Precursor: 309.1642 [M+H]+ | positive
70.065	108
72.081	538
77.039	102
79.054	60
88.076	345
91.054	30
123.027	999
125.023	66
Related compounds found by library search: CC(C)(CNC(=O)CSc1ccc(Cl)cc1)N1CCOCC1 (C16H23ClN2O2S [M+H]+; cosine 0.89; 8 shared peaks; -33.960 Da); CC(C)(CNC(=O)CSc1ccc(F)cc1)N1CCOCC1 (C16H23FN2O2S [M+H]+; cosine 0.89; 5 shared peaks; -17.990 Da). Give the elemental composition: C16H24N2O2S. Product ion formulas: 123.027 C7H7S+, 88.076 C4H10NO+, 77.039 C6H5+, 72.081 C4H10N+, 70.065 C4H8N+. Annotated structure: CC(C)(CNC(=O)CSc1ccccc1)N1CCOCC1. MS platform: Bruker timsTOF Pro 2. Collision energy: 60 eV. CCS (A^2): 168.7.
